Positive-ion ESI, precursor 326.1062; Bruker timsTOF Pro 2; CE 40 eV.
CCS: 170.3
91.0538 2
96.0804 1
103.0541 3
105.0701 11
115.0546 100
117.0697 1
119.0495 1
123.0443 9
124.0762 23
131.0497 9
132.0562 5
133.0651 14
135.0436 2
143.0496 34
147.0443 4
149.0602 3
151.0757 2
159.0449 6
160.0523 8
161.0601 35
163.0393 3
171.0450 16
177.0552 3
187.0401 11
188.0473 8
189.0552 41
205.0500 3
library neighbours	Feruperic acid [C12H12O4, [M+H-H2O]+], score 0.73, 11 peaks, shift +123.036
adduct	[M+H]+
formula	C15H19NO5S
fragments	189.0552 C11H9O3+, 187.0401 C11H7O3+, 171.0450 C11H7O2+, 161.0601 C10H9O2+, 143.0496 C10H7O+, 133.0651 C9H9O+, 123.0443 C7H7O2+, 105.0701 C8H9+
groups	sulfonamide, benzene ring, furan
smiles	CCOc1ccccc1OCc1ccc(S(=O)(=O)N(C)C)o1
name	5-[(2-ethoxyphenoxy)methyl]-N,N-dimethylfuran-2-sulfonamide
